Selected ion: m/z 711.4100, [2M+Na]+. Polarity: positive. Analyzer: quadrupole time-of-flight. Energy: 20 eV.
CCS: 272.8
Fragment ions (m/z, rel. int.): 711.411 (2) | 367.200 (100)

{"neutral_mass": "344.2100", "formula": "C20H28N2O3", "rdbe": "8"}
